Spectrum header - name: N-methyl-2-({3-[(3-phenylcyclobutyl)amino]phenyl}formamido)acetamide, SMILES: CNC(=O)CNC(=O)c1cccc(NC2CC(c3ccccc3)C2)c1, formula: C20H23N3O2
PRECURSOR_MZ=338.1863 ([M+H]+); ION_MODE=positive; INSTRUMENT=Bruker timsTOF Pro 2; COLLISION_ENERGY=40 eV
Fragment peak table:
91.0542=570 C7H7+; 106.0729=74; 117.0562=221 C8H7N+; 118.0650=999 C8H8N+; 131.0869=110 C10H11+;
180.0791=131; 222.1284=194 C16H16N+; 250.1225=911 C17H16NO+
